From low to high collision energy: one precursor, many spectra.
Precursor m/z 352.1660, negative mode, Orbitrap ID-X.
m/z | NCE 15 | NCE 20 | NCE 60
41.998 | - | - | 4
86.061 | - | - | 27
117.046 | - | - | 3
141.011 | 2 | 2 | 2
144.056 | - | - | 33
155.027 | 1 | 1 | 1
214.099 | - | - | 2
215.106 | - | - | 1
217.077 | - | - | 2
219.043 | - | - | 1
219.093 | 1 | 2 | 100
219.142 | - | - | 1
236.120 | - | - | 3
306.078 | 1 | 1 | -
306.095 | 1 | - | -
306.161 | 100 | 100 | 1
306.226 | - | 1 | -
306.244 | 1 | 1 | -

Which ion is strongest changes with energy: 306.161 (C19H20N3O-) at the low end, 219.093 (C15H11N2-) at the high end.
By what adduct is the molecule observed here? [M+HCOO]-
Provide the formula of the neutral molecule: C19H21N3O
Proposed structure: CC(C)C(=O)NC(Cc1ccccc1)c1nc2ccccc2[nH]1
